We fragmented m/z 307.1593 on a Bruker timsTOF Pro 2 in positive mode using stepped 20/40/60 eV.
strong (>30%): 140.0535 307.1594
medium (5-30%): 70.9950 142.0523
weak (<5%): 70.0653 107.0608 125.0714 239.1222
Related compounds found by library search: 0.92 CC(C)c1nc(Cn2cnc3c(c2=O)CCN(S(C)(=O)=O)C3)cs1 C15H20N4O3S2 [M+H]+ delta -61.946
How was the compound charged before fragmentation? [M+H]+
So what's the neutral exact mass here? 306.1514
Predicted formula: C15H22N4OS
What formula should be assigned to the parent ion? C15H23N4OS+
Assigned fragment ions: 239.1222 C12H19N2OS+; 140.0535 C7H10NS+; 125.0714 C6H9N2O+; 107.0608 C6H7N2+
Putative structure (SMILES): CC(C)c1nc(CN2CCOC(Cn3cccn3)C2)cs1
Compound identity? 4-{[2-(propan-2-yl)-1,3-thiazol-4-yl]methyl}-2-[(1H-pyrazol-1-yl)methyl]morpholine
